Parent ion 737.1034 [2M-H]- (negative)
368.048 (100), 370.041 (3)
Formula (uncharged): C15H16ClN3O4S. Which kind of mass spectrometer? Bruker timsTOF Pro 2. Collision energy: 20 eV. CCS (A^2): 248.6.
